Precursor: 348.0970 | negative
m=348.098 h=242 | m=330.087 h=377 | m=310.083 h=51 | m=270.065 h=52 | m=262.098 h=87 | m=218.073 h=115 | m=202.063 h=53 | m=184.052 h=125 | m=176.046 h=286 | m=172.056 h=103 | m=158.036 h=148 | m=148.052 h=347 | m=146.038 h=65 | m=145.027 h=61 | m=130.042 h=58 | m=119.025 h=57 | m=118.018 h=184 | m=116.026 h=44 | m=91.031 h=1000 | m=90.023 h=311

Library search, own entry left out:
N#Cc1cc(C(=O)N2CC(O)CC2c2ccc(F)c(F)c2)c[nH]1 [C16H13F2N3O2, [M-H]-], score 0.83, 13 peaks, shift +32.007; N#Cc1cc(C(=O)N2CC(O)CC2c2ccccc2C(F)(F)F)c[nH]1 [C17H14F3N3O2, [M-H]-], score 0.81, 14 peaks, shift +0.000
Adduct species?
[M-H]-
Neutral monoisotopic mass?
349.1038
Formula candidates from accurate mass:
C17H14F3N3O2 (+1.3 ppm), C14H24ClN3OS2 (-1.9 ppm), C17H20ClN3OS (+7.8 ppm), C9H24N3O7PS (-8.5 ppm); 89 CHNOPSFCl formulas within 10 ppm
Top-ranked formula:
C17H14F3N3O2
Proposed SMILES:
N#Cc1c[nH]c(C(=O)N2CC(O)CC2c2ccccc2C(F)(F)F)c1
Which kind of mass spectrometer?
Bruker timsTOF Pro 2
CE:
40 eV
CCS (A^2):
175.9
